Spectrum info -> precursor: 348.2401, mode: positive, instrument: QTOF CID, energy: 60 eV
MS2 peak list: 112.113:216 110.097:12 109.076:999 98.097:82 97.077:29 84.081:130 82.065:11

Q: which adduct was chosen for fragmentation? [M+H]+
Candidate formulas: C18H29N5O2 (+2.0 ppm), C18H37NOS2 (+3.4 ppm), C13H27F2N9 (-8.4 ppm); 14 CHNOPSFCl formulas within 10 ppm
State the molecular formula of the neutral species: C18H29N5O2
Major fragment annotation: 112.113 C7H14N+, 109.076 C6H9N2+, 98.097 C6H12N+, 84.081 C5H10N+
Give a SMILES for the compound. CCN1CCCC1CN1CC(C(=O)NCc2cnn(C)c2C)CC1=O
What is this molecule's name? N-[(1,5-dimethyl-1H-pyrazol-4-yl)methyl]-1-[(1-ethylpyrrolidin-2-yl)methyl]-5-oxopyrrolidine-3-carboxamide
